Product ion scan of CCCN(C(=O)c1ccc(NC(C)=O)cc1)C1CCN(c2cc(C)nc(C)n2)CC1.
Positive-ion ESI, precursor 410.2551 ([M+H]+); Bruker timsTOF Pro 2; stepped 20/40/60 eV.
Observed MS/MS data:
30-100%:
120.045,136.088,162.056,190.135,410.256
5-30%:
121.029,249.208
0-5%:
107.061
Collision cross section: 193.3
